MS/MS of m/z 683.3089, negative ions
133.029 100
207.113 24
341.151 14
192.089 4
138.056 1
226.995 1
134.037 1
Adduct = [2M-H]-
Formula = C19H22N2O4
Groups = amide, phenol, benzene ring, piperazine, furan
Smiles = Cc1cc(C(=O)N2CCN(C(=O)Cc3ccccc3O)CC2)c(C)o1
Name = 1-[4-(2,5-dimethylfuran-3-carbonyl)piperazin-1-yl]-2-(2-hydroxyphenyl)ethan-1-one
Instrument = Bruker timsTOF Pro 2
Collision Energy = 60 eV
Ccs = 255.8
